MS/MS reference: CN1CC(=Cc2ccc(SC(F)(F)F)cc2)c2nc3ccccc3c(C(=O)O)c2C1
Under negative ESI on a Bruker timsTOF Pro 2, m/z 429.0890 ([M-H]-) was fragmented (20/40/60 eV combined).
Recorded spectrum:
100.968	6	CF3S-
273.062	5
274.070	8	C18H12NS-
286.069	4
288.086	14
299.065	4	C19H11N2S-
300.072	5	C19H12N2S-
301.081	26	C19H13N2S-
315.097	19
316.104	49	C20H16N2S-
385.100	100	C21H16F3N2S-
429.091	11	C22H16F3N2O2S-
CCS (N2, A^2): 208.2
